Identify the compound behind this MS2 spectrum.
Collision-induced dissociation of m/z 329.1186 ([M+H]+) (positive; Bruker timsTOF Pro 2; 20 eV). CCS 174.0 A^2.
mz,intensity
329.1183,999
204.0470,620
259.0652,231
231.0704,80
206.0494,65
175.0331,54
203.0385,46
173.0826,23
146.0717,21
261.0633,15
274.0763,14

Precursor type [M+H]+; M(neutral) = 329.1186 - 1.0073 = 328.1113 Da.
At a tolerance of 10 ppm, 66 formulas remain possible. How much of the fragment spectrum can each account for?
C15H22ClN2O2P +1.8 ppm, 99%
C9H15F3N6O4 +1.9 ppm, 95%
C15H16N6OS +2.1 ppm, 99%
C13H18FN4O3P +3.9 ppm, 100%
C12H14F2N6O3 +5.4 ppm, 99%
Tie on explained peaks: C15H16N6OS vs C13H18FN4O3P. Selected C15H16N6OS at +2.1 ppm, RDBE 11.
Fragments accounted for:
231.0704 C11H11N4S+, loss of C4H6N2O
203.0385 C9H7N4S+, loss of C6H10N2O
Annotation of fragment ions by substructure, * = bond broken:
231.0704 *C(C)Sc1nnc2n(C)c3ccccc3n12
203.0385 *Sc1nnc2n(C)c3ccccc3n12
It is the C15H16N6OS compound drawn as CCc1noc(C(C)Sc2nnc3n(C)c4ccccc4n23)n1.
